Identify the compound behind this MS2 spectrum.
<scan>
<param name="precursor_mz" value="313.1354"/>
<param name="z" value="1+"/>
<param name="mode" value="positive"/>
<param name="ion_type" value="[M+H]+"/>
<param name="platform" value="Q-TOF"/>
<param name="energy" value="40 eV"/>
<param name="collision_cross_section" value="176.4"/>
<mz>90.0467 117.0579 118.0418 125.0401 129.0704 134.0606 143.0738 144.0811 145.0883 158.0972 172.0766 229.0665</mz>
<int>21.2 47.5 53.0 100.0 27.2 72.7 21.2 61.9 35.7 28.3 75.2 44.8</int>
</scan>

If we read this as [M+H]+, the neutral should be 313.1354 - 1.0073 = 312.1281 Da.
Neutral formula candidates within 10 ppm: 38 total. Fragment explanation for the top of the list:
C11H17FN8S +0.1 ppm, 100%
C18H17FN2O2 +2.3 ppm, 100%
C21H16N2O +6.0 ppm, 100%
Coverage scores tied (C18H17FN2O2, C21H16N2O); formula set to C18H17FN2O2 (+2.3 ppm, RDBE 11).
Fragment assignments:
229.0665 C14H10FO2+, loss of C4H8N2
145.0883 C10H11N+, loss of C8H7FNO2
144.0811 C10H10N+, loss of C8H8FNO2
125.0401 C7H6FO+, loss of C11H12N2O
118.0418 C8H6O+, loss of C10H12FN2O
90.0467 C7H6+, loss of C11H12FN2O2
Possible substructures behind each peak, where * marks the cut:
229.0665 *C(=O)c1cccc(COc2cccc(F)c2)c1
125.0401 *COc1cccc(F)c1
118.0418 *Cc1cccc(C(*)=O)c1
90.0467 *Cc1cccc(*)c1
The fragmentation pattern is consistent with c1c(F)cccc1OCc1cccc(C(=O)NCC(C)C#N)c1, formula C18H17FN2O2.
